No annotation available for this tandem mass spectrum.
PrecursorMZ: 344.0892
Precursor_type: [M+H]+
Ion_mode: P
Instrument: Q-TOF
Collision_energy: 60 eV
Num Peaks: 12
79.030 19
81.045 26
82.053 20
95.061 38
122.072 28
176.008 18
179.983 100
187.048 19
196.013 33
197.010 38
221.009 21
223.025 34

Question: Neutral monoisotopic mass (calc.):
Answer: 343.0812
Question: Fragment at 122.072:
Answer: C6H8N3+
Question: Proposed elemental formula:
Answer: C14H13ClF3N5
Question: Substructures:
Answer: aniline nitrogen, pyridine, piperazine, trifluoromethyl, aryl chloride
Question: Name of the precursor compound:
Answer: 2-{4-[3-chloro-5-(trifluoromethyl)pyridin-2-yl]piperazin-1-yl}pyrazine
Question: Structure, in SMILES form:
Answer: FC(F)(F)c1cnc(N2CCN(c3cnccn3)CC2)c(Cl)c1
